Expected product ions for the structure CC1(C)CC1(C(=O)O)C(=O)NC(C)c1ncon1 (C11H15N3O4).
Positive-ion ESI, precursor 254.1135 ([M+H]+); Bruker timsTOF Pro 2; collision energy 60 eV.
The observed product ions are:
BEGIN PEAKS
  65.0396, 0.703
  67.0553, 0.965
  68.0509, 0.074
  70.0298, 0.089
  77.0393, 0.520
  80.0514, 0.089
  85.0659, 0.116
  93.0587, 0.051
  93.0693, 0.097
  94.0651, 0.075
  95.0495, 1.000
  96.0572, 0.050
  97.0383, 0.170
  97.0650, 0.151
  110.0973, 0.180
  113.0616, 0.087
END PEAKS
